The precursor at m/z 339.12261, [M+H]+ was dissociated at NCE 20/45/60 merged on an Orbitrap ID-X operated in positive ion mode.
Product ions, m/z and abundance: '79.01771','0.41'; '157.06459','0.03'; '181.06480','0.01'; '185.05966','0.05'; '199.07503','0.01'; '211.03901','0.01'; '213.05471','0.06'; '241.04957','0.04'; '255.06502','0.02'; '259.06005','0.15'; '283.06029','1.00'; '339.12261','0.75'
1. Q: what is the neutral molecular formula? C20H18O5
2. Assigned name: Lupiwighteone
3. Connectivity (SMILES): CC(C)=CCc1c(O)cc(O)c2c(=O)c(-c3ccc(O)cc3)coc12
4. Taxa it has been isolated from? Glycyrrhiza uralensis, Vigna angularis, Glycyrrhiza inflata, among others
